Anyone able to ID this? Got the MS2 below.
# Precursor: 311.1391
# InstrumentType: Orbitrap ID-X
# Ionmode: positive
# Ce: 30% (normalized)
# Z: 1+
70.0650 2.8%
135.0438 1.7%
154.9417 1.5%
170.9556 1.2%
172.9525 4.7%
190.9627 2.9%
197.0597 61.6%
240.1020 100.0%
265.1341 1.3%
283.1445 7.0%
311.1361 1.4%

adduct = [M+H]+
formula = C18H18N2O3
smiles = CC1C(=O)NCCN1C(=O)c1ccc(Oc2ccccc2)cc1
